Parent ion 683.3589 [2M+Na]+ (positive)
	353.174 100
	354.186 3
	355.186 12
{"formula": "C18H23FN4O", "precursor_ion": "C36H46F2N8NaO2+", "instrument": "Bruker timsTOF Pro 2", "collision_energy": "20 eV", "ccs": "269.6"}
